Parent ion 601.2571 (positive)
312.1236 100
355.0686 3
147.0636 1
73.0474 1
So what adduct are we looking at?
[2M+Na]+
Formula:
C14H16FN5O
Enter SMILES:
O=C(NCc1nc(-c2ccc(F)cc2)n[nH]1)N1CCCC1
Instrument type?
Bruker timsTOF Pro 2
CE:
stepped 20/40/60 eV
CCS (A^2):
233.2
